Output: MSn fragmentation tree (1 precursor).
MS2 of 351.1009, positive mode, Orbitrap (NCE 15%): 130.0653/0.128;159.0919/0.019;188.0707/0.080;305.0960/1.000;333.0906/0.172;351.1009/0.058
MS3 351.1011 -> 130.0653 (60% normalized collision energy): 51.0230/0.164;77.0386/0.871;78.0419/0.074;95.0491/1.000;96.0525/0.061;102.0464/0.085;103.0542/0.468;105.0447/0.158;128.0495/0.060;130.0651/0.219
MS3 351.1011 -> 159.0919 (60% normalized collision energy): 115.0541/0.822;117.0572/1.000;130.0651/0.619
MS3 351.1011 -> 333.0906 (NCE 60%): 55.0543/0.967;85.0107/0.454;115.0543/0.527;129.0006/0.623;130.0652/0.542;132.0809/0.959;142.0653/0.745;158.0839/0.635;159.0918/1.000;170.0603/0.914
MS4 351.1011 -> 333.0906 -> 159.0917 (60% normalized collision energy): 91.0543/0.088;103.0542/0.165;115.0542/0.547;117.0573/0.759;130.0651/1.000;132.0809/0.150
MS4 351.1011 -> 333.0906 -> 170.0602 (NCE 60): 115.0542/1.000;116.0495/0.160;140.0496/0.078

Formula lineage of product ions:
C16H19N2O5S+ -(C7H11NO5S)-> C9H8N+
C16H19N2O5S+ -(C6H8O5S)-> C10H11N2+
C16H19N2O5S+ -(H2O)-> C16H17N2O4S+ -(C6H6O4S)-> C10H11N2+
C16H19N2O5S+ -(H2O)-> C16H17N2O4S+ -(C5H9NO3S)-> C11H8NO+
adduct	[M+H]+
formula	C16H18N2O5S
smiles	O=C(NC(Cc1c[nH]c2ccccc12)C(=O)O)C1CCS(=O)(=O)C1
